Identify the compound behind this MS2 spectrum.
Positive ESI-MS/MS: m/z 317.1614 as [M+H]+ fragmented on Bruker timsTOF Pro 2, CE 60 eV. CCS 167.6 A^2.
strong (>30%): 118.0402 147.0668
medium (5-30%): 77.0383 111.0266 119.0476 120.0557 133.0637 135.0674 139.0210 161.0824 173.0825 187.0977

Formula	C16H20N4O3
Smiles	O=C(O)C1CCC(C2CCN(c3ncnc4[nH]ccc34)CC2)O1
